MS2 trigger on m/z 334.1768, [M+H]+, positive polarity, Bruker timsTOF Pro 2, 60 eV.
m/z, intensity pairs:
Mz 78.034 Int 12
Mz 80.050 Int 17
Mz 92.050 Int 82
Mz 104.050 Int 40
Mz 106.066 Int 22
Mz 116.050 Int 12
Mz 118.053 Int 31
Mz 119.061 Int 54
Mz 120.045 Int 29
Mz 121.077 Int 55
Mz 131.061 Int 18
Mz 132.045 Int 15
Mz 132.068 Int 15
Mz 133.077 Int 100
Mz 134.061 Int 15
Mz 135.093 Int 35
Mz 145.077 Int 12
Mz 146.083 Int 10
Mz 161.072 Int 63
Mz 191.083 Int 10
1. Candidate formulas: C17H23N3O4 (+2.0 ppm), C18H19N7 (-2.0 ppm), C12H23F4N3O3 (+5.9 ppm); 31 CHNOPSFCl formulas within 10 ppm
2. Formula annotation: C17H23N3O4
3. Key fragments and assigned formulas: 161.072 C9H9N2O+, 133.077 C8H9N2+, 92.050 C6H6N+
4. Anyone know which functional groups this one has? amide, lactam, pyridine, morpholine
5. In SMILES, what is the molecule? CC1COCCCN1C(=O)C1OCC(=O)N(C)C1c1cccnc1
6. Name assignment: rac-(5R,6S)-4-methyl-6-(3-methyl-1,4-oxazepane-4-carbonyl)-5-(pyridin-3-yl)morpholin-3-one
